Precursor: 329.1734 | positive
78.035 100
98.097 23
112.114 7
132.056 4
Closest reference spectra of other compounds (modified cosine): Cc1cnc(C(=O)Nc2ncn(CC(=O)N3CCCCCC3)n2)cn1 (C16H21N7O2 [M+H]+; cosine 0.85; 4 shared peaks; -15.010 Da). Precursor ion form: [M+H]+. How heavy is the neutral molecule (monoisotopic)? 328.1648. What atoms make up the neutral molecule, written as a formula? C16H20N6O2. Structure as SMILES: n1ccccc1C(=O)Nc1ncn(CC(=O)N2CCCCCC2)n1. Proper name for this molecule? N-{1-[2-(azepan-1-yl)-2-oxoethyl]-1H-1,2,4-triazol-3-yl}pyridine-2-carboxamide. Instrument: Bruker timsTOF Pro 2. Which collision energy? 60 eV.
